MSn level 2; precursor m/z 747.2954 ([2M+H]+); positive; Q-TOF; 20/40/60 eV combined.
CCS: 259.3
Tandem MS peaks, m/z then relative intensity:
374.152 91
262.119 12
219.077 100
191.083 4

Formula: C19H20FN3O4
Smiles: CC(=O)Nc1cc(NC(C)=O)cc(C(=O)NCCOc2ccccc2F)c1
